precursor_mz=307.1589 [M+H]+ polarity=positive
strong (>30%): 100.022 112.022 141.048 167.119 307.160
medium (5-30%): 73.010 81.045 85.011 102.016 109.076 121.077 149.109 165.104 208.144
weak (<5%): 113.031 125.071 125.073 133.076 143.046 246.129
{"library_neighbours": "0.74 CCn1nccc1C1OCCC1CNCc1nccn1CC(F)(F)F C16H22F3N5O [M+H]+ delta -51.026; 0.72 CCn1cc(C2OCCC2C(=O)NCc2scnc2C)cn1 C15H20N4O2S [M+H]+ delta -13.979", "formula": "C15H22N4OS", "smiles": "CCn1cc(C2OCCC2CNCc2scnc2C)cn1", "name": "{[2-(1-ethyl-1H-pyrazol-4-yl)oxolan-3-yl]methyl}[(4-methyl-1,3-thiazol-5-yl)methyl]amine", "instrument": "Bruker timsTOF Pro 2", "collision_energy": "stepped 20/40/60 eV", "ccs": "169.0"}
